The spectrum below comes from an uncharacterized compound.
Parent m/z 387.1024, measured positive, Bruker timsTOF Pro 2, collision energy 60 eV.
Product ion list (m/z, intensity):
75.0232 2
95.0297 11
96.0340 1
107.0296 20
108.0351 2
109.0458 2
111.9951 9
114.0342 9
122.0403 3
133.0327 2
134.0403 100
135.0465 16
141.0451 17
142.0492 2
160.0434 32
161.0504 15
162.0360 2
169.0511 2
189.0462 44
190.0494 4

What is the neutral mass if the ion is [M+H]+? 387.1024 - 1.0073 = 386.0951 Da.
10 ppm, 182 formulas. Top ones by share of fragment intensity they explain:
C14H13F3N6O4 +0.2 ppm, 88%
C15H17F2N4O4P -1.1 ppm, 89%
C19H16ClFN4O2 +1.4 ppm, 88%
C18H16FN4O3P +1.9 ppm, 89%
Spectrum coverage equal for C19H16ClFN4O2 and C15H17F2N4O4P. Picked C19H16ClFN4O2, +1.4 ppm, RDBE 13.
Fragments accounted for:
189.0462 C10H6FN2O+, loss of C9H11ClN2O
160.0434 C9H5FN2+, loss of C10H12ClN2O2
141.0451 C9H5N2+, loss of C10H12ClFN2O2
114.0342 C8H4N+, loss of C11H13ClFN3O2
111.9951 C5H3ClN+, loss of C14H14FN3O2
95.0297 C6H4F+, loss of C13H13ClN4O2
Hence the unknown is CC(C)N(C(=O)c1nn(-c2ccc(F)cc2)ccc1=O)c1ccc(Cl)cn1, corresponding to C19H16ClFN4O2.
